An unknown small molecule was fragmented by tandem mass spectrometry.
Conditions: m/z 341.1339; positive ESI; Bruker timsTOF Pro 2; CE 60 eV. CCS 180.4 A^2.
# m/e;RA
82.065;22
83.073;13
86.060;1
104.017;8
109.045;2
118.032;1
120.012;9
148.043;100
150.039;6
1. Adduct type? [M+H]+
2. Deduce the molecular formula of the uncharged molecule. C16H21FN2O3S
3. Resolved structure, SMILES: O=C(CN1CCS(=O)(=O)CC1)N1CCCC1c1cccc(F)c1
4. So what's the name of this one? 4-{2-[2-(3-fluorophenyl)pyrrolidin-1-yl]-2-oxoethyl}-1lambda6-thiomorpholine-1,1-dione
